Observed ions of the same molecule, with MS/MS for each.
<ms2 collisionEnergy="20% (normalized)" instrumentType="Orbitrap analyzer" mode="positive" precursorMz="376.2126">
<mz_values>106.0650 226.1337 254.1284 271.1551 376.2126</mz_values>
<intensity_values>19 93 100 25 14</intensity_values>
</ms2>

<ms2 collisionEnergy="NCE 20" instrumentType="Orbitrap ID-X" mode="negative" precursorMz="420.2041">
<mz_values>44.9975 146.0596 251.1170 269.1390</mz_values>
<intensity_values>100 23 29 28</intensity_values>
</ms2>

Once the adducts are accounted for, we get 375.2053 from 376.2126 as [M+H]+; 375.2059 from 420.2041 as [M+HCOO]-.
formula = C22H25N5O
class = Carboxylic acids and derivatives / Amino acids, peptides, and analogues
smiles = Cc1cc(C)nc(NC(Cc2ccccc2)C(=O)NCCc2ccncc2)n1
